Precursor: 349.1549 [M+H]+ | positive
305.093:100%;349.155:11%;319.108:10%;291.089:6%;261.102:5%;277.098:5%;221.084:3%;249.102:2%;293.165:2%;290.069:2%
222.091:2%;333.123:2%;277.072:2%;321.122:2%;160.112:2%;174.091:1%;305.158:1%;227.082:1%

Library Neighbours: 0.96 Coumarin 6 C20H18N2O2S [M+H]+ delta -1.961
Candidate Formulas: C21H20N2O3 (+0.7 ppm), C19H22F2N2S (+1.3 ppm), C9H23F2N6O4P (-2.9 ppm), C12H26ClFN2O6 (+3.7 ppm), C11H26FN2O7P (+4.2 ppm); 33 CHNOPSFCl formulas within 5 ppm
Formula: C21H20N2O3
Fragments: 319.108 C19H15N2O3+; 305.093 C18H13N2O3+; 261.102 C17H13N2O+
Groups: aniline nitrogen; benzene ring
Smiles: o1c(=O)c(-c2nc3cc(C)ccc3o2)cc2ccc(N(CC)CC)cc12
Instrument: Orbitrap ID-X
Collision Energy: NCE 60%
